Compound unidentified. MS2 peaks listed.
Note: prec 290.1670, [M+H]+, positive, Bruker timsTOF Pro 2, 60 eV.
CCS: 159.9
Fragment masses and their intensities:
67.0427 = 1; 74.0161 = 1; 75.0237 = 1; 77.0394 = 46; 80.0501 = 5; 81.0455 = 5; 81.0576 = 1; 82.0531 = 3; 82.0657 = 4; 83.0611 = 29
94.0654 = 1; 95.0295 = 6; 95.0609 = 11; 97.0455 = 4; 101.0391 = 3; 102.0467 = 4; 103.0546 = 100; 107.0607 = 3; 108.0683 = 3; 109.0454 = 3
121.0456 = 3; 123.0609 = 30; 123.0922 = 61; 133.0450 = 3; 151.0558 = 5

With [M+H]+ as the ion type, we get M = 290.1670 - 1.0073 = 289.1597.
formula_candidates=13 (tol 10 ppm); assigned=C16H20FN3O; error=+2.4 ppm; rdbe=8
Which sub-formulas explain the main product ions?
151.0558 C9H8FO+, loss of C7H13N3
123.0922 C7H11N2+, loss of C9H10FNO
123.0609 C8H8F+, loss of C8H13N3O
103.0546 C8H7+, loss of C8H14FN3O
95.0295 C6H4F+, loss of C10H17N3O
83.0611 C4H7N2+, loss of C12H14FNO
82.0657 C5H8N+, loss of C11H13FN2O
Top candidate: 6-fluoro-N-[1-(1-methyl-1H-imidazol-2-yl)propyl]-3,4-dihydro-2H-1-benzopyran-4-amine, C16H20FN3O, SMILES CCC(NC1CCOc2ccc(F)cc21)c1nccn1C
